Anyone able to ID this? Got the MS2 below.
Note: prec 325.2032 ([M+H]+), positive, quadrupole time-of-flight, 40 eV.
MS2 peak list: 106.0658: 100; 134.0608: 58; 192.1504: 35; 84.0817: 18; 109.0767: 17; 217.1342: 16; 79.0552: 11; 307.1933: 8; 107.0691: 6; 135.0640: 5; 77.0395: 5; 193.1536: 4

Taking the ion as [M+H]+, the neutral mass is 325.2032 - 1.0073 = 324.1959 Da.
Mass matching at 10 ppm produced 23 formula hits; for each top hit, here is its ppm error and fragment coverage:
C16H25FN4O2 -0.7 ppm, 86%
C17H29N2O2P -2.3 ppm, 80%
C19H24N4O +2.8 ppm, 89%
C18H29ClN2O -2.8 ppm, 68%
C16H28N4OS -7.6 ppm, 86%
Fragment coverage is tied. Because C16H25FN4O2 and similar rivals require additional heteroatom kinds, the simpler C19H24N4O is chosen (+2.8 ppm; RDBE 10).
Identify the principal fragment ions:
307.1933 C19H23N4+, loss of water (H2O)
217.1342 C13H17N2O+, loss of C6H8N2
192.1504 C11H18N3+, loss of C8H7NO
134.0608 C8H8NO+, loss of C11H17N3
109.0767 C6H9N2+, loss of C13H16N2O
106.0658 C7H8N+, loss of C12H17N3O
84.0817 C5H10N+, loss of C14H15N3O
Give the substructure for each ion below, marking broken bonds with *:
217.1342 *CC1CCCN1C(=O)c1cc[nH]c1C1CC1
192.1504 *N1CCCC1CNc1cccc(C)n1
134.0608 *C(=O)c1cc[nH]c1C1CC1
109.0767 *Nc1cccc(C)n1
What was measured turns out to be Cc1cccc(NCC2CCCN2C(=O)c2cc[nH]c2C2CC2)n1, i.e. C19H24N4O.
WARNING: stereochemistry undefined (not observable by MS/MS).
